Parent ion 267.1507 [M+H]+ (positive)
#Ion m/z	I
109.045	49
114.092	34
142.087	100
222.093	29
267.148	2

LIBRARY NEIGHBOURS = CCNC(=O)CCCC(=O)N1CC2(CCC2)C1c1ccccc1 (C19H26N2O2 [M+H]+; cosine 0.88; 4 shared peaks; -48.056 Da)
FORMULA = C14H19FN2O2
PRECURSOR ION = C14H20FN2O2+
DIAGNOSTIC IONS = 109.045 = fluorobenzyl
SMILES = CN(C)C(=O)CCCC(=O)NCc1ccc(F)cc1
INSTRUMENT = Bruker timsTOF Pro 2
COLLISION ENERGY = 20 eV
CCS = 165.1
